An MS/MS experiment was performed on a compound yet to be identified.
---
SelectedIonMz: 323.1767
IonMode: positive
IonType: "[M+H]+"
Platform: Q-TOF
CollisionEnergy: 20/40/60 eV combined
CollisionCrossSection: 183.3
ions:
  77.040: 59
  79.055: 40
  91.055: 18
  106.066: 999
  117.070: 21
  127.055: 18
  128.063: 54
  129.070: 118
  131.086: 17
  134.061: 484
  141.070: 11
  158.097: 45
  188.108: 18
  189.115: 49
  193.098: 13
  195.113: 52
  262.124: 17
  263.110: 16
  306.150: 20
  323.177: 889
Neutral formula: C20H22N2O2
Groups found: amide, tertiary amine, benzene ring, morpholine
Inferred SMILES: NC(=O)c1ccc(CN2CCOC3(CCc4ccccc43)C2)cc1
